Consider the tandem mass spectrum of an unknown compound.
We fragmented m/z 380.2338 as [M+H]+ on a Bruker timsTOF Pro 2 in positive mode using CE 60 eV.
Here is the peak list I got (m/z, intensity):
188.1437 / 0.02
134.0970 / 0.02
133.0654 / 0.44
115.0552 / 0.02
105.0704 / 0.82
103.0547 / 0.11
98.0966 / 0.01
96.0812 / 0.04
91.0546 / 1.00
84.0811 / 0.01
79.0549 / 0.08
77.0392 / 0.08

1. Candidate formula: C23H29N3O2
2. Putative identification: 3-[(1-benzylpiperidin-3-yl)methyl]-1-(3,4-dihydro-2H-1-benzopyran-4-yl)urea
3. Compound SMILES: O=C(NCC1CCCN(Cc2ccccc2)C1)NC1CCOc2ccccc21
